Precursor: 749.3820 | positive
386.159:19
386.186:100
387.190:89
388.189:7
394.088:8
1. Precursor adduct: [2M+Na]+
2. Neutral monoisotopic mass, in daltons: 363.1958
3. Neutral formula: C19H26FN3O3
4. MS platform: Bruker timsTOF Pro 2
5. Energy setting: 20 eV
6. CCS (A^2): 261.4
